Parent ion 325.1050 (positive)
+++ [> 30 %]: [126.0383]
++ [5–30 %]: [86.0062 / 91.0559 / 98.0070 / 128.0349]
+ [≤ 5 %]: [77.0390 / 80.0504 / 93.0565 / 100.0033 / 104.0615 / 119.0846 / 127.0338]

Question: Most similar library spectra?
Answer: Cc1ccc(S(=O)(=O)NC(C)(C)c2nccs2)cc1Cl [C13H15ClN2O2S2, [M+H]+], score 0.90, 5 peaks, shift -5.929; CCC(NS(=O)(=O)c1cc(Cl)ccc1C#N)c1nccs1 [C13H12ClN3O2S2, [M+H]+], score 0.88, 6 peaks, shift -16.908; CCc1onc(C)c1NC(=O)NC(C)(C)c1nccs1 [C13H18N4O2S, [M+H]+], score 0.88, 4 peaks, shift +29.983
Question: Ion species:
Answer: [M+H]+
Question: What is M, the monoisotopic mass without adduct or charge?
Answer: 324.0966
Question: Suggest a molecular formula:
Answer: C15H20N2O2S2
Question: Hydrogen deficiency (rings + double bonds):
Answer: 7
Question: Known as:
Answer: 2,4,6-trimethyl-N-[2-(1,3-thiazol-2-yl)propan-2-yl]benzene-1-sulfonamide
Question: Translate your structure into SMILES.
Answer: Cc1cc(C)c(S(=O)(=O)NC(C)(C)c2nccs2)c(C)c1
Question: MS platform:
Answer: Bruker timsTOF Pro 2
Question: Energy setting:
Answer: 60 eV
Question: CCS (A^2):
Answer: 171.2
